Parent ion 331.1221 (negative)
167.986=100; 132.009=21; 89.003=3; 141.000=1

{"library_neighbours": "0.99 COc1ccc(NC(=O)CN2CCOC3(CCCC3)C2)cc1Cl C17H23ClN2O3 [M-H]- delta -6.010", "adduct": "[M-H]-", "candidate_formulas": "C18H21ClN2O2 (+0.7 ppm), C17H21N2O3P (+1.2 ppm), C14H22FN2O4P (-2.2 ppm), C12H22F2O8 (+3.3 ppm), C11H23F3N4S2 (-6.8 ppm); 65 CHNOPSFCl formulas within 10 ppm", "formula": "C18H21ClN2O2", "fragments": "167.986 C7H3ClNO2-; 132.009 C7H2NO2-", "rdbe": "9", "groups": "amide; benzene ring; pyridine; aryl chloride", "smiles": "CC(C)(C)CC(=O)Nc1ccc(OCc2cccnc2)c(Cl)c1", "instrument": "Bruker timsTOF Pro 2", "collision_energy": "60 eV", "ccs": "188.8"}
